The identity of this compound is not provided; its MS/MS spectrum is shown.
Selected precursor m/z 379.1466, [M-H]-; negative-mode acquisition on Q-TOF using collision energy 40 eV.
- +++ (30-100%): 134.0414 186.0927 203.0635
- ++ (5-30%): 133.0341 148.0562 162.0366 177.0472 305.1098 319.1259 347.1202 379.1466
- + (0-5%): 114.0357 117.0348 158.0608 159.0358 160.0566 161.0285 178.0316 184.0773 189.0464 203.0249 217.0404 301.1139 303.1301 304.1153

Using [M-H]-, the arithmetic 379.1466 + 1.0073 gives 380.1539 Da for M.
Got 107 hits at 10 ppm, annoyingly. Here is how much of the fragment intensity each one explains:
C22H21FN2O3 +0.7 ppm, 100%
C12H19F3N8O3 +1.7 ppm, 99%
C16H22FN6O2P +3.4 ppm, 99%
Final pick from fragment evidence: C22H21FN2O3, at +0.7 ppm, RDBE 13.
How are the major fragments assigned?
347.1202 C21H16FN2O2-, loss of methanol (CH4O)
305.1098 C19H14FN2O-, loss of C3H6O2
203.0635 C11H8FN2O-, loss of C11H12O2
186.0927 C12H12NO-, loss of C10H8FNO2
162.0366 C9H5FNO-, loss of C13H15NO2
134.0414 C8H5FN-, loss of C14H15NO3
133.0341 C8H4FN-, loss of C14H16NO3
Cleaved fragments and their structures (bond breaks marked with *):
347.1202 *C(=O)C1(c2ccccc2)CCN(C(=O)c2cc3c(F)cccc3[nH]2)CC1
162.0366 *C(=O)c1cc2c(F)cccc2[nH]1
134.0414 *c1cc2c(F)cccc2[nH]1
133.0341 *c1cc2c(F)cccc2[nH]1
On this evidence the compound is methyl 1-(4-fluoro-1H-indole-2-carbonyl)-4-phenylpiperidine-4-carboxylate (C22H21FN2O3), SMILES COC(=O)C1(c2ccccc2)CCN(C(=O)c2cc3c(F)cccc3[nH]2)CC1.
Positional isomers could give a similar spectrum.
